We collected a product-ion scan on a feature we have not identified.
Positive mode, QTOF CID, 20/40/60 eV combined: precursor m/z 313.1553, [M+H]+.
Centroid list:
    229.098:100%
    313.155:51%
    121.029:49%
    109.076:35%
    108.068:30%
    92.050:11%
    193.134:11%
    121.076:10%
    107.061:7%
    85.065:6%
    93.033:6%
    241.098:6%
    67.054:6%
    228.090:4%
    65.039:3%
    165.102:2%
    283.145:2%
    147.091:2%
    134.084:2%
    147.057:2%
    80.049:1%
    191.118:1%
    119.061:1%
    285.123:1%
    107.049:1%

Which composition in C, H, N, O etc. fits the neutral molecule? C18H20N2O3. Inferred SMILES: O=C(Nc1ccc(NC2CCOCC2)cc1)c1ccccc1O.
